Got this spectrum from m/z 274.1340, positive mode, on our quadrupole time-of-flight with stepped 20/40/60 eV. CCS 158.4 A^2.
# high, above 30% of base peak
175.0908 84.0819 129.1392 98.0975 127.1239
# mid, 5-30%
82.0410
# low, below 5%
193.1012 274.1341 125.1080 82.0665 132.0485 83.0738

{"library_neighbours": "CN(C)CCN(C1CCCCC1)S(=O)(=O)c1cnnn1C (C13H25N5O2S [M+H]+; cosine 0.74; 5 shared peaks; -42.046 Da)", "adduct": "[M+H]+", "candidate_formulas": "C10H19N5O2S (+2.8 ppm), C9H21ClFN3O3 (+4.3 ppm), C8H21FN3O4P (+5.0 ppm), C12H17F2N3O2 (-7.9 ppm), C13H21FNO2P (-9.8 ppm); 15 CHNOPSFCl formulas within 10 ppm", "formula": "C10H19N5O2S", "fragments": "175.0908 C7H15N2OS+; 129.1392 C7H17N2+; 84.0819 C5H10N+", "diagnostic_ions": "84.0819 = tetrahydropyridinium (piperidine type)", "rdbe": "4", "name": "N,N-dimethyl-1-[(1-methyl-1H-1,2,3-triazol-5-yl)sulfonyl]piperidin-3-amine", "smiles": "CN(C)C1CCCN(S(=O)(=O)c2cnnn2C)C1"}
